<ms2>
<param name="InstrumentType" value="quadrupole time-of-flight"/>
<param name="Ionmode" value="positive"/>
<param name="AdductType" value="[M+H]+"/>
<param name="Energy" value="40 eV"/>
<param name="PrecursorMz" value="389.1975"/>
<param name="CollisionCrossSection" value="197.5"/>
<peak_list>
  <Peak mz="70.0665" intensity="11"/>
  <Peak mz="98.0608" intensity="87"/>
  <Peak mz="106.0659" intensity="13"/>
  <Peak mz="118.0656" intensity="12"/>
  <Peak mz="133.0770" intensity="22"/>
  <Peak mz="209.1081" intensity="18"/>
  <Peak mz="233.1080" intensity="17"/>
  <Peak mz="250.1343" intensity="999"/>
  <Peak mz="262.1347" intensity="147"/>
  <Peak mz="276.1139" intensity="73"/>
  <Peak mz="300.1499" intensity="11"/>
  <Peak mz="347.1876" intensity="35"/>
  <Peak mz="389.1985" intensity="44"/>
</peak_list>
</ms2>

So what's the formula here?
C23H24N4O2
Give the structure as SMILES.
CC(=O)N1CCC(C(=O)Nc2cc(-c3ccc(C)cc3)nn2-c2ccccc2)C1
